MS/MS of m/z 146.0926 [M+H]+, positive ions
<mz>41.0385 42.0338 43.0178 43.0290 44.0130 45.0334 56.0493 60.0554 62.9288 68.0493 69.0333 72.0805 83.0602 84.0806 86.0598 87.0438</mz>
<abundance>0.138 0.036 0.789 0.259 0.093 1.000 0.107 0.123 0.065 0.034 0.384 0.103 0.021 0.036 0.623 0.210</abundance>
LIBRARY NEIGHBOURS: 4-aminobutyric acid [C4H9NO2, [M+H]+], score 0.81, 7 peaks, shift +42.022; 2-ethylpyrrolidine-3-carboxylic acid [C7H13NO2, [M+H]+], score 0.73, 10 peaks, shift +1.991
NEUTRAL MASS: 145.0851
CANDIDATE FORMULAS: C5H11N3O2 (+1.4 ppm)
FORMULA: C5H11N3O2
FRAGMENTS: 86.0598 C4H8NO+, 69.0333 C4H5O+, 45.0334 C2H5O+, 43.0290 CH3N2+, 43.0178 C2H3O+
SMILES: NC(N)=NCCCC(=O)O
NAME: 4-Guanidinobutyric acid
REPORTED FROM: Arctium lappa
INSTRUMENT: Orbitrap ID-X
COLLISION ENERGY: 60% (normalized)
